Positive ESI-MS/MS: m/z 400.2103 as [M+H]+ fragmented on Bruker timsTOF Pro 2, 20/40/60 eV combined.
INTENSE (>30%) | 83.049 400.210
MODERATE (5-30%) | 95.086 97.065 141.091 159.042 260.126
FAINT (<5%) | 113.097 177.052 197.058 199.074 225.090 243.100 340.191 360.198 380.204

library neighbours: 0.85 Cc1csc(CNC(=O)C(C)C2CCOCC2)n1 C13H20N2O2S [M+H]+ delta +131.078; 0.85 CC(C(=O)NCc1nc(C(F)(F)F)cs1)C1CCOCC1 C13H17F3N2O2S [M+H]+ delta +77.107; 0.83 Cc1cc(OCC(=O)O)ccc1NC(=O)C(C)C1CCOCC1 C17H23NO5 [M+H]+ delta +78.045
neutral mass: 399.2021
candidate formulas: C14H28F3N7OS (+0.5 ppm), C21H28F3NO3 (+2.2 ppm), C16H35ClN3O4P (-5.9 ppm), C18H30ClF4N3 (-8.6 ppm); 66 CHNOPSFCl formulas within 10 ppm
formula: C21H28F3NO3
fragments: 380.204 C21H28F2NO3+, 260.126 C13H17F3NO+, 159.042 C8H6F3+, 141.091 C8H13O2+, 113.097 C7H13O+, 97.065 C6H9O+, 95.086 C7H11+, 83.049 C5H7O+
neutral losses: FH (hydrogen fluoride) to 380.204
smiles: CC(C(=O)NCC1(c2cccc(C(F)(F)F)c2)CCOCC1)C1CCOCC1
